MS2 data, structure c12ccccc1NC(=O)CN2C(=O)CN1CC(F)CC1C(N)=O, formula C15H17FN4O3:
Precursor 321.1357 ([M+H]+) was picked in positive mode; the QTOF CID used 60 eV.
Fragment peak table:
Large (30-100%): m/z 88.0564 [C4H7FN+], 80.0504
Medium (5-30%): m/z 133.0530, 133.0768 [C5H10FN2O+], 119.0611 [C4H8FN2O+], 105.0577, 68.0505 [C4H6N+], 104.0502 [C4H7FNO+]
CCS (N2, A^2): 174.9
